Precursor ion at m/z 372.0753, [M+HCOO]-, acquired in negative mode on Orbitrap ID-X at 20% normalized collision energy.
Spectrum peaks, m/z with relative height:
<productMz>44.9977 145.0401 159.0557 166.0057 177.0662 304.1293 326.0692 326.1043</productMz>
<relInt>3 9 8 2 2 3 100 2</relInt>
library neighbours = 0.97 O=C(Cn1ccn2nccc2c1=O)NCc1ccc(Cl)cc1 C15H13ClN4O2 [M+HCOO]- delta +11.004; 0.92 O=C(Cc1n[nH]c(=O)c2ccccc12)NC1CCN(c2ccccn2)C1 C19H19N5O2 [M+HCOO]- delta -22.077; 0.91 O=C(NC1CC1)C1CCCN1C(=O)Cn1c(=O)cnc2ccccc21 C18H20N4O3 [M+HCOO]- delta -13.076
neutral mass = 327.0775
formula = C17H14ClN3O2
neutral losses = CH2O2 (formic acid from the adduct) to 326.0692
smiles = c1(=O)c2ccccc2ncn1CC(=O)NCc1ccc(Cl)cc1
